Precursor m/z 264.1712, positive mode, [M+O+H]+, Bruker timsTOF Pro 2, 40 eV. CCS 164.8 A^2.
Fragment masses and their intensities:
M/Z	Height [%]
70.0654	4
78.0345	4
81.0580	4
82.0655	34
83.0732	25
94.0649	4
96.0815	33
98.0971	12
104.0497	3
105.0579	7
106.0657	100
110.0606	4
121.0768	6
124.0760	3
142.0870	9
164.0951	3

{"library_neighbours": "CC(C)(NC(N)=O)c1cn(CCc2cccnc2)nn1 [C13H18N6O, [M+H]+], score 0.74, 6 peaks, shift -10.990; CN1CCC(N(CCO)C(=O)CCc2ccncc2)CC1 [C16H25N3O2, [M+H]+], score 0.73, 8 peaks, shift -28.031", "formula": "C14H21N3O", "fragments": "121.0768 C7H9N2+, 106.0657 C7H8N+, 105.0579 C7H7N+, 98.0971 C6H12N+, 96.0815 C6H10N+, 83.0732 C5H9N+, 82.0655 C5H8N+, 81.0580 C5H7N+", "groups": "amide; tertiary amine; pyridine; pyrrolidine", "smiles": "CN1CCC(CC(=O)NCCc2ccccn2)C1"}
